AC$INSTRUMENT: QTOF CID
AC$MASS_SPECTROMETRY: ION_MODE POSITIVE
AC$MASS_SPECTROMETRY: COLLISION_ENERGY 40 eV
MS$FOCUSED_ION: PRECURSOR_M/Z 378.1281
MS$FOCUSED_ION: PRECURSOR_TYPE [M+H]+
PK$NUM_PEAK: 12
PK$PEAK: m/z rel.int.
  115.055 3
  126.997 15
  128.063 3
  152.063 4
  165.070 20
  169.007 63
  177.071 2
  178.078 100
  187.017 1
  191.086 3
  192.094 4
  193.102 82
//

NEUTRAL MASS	377.1198
FORMULA	C21H19N3O2S
FRAGMENTS	193.102 C15H13+; 192.094 C15H12+; 178.078 C14H10+; 169.007 C6H5N2O2S+; 165.070 C13H9+; 152.063 C12H8+; 126.997 C4H3N2OS+
RDBE	14
SMILES	CC(=O)Nc1nc(C(=O)N2CC=C(c3cccc4ccccc34)CC2)cs1
